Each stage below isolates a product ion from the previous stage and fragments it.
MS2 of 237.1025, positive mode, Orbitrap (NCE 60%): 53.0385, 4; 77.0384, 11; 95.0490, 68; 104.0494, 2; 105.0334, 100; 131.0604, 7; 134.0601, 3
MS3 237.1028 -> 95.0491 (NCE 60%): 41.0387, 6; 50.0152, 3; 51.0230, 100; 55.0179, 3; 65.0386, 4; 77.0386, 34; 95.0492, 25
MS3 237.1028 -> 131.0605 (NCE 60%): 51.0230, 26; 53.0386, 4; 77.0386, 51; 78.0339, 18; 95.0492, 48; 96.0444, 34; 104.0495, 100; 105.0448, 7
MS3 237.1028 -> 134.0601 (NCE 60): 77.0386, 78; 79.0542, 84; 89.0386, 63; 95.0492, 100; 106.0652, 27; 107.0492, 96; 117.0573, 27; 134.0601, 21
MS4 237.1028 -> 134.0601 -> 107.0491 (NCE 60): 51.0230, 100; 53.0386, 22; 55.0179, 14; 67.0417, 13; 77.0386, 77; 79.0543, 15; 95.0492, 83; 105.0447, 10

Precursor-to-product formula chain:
C15H13N2O+ -(C7H6O)-> C8H7N2+
1. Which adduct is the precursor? [M+H]+
2. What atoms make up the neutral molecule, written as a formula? C15H12N2O
3. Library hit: N-(1H-indol-5-yl)benzamide
4. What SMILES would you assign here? O=C(Nc1ccc2[nH]ccc2c1)c1ccccc1
